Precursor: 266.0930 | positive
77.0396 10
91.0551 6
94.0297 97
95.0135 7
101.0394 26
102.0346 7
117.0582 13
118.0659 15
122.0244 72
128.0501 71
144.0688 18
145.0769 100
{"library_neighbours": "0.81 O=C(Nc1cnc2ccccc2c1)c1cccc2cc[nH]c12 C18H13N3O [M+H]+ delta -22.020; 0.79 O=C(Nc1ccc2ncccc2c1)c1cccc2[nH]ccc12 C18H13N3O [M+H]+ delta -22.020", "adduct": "[M+H]+", "formula": "C15H11N3O2", "fragments": "145.0769 C9H9N2+; 144.0688 C9H8N2+; 128.0501 C9H6N+; 122.0244 C6H4NO2+; 94.0297 C5H4NO+", "smiles": "O=C(Nc1cccc2cccnc12)c1ccc(=O)[nH]c1", "name": "6-oxo-N-(quinolin-8-yl)-1,6-dihydropyridine-3-carboxamide", "instrument": "Bruker timsTOF Pro 2", "collision_energy": "60 eV", "ccs": "158.1"}
